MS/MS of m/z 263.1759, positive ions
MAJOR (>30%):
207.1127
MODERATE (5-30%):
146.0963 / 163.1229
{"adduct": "[M+H]+", "formula": "C15H22N2O2", "smiles": "CC(C)(C)OC(=O)NC1CNCC1c1ccccc1", "instrument": "Orbitrap ID-X", "collision_energy": "NCE 20"}
